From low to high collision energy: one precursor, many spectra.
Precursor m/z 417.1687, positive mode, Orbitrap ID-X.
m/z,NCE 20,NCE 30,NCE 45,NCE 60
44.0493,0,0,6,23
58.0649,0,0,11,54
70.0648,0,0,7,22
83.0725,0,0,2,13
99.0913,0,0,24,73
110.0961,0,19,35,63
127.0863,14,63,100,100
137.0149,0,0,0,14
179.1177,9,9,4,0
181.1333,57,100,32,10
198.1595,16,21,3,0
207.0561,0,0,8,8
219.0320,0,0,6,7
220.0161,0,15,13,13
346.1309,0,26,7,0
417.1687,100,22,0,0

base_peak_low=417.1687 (C21H26ClN4O3+); base_peak_high=127.0863 (C6H11N2O+)
Which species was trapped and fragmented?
[M+H]+
Main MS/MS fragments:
346.1309 C18H21ClN3O2+; 220.0161 C11H7ClNO2+; 198.1595 C10H20N3O+; 181.1333 C10H17N2O+; 127.0863 C6H11N2O+; 110.0961 C7H12N+; 99.0913 C5H11N2+; 83.0725 C5H9N+
Composition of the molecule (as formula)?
C21H25ClN4O3
SMILES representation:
Clc1ccc(-c2nc(CC(=O)NC3CCN(C4CCN(C)C4=O)CC3)co2)cc1
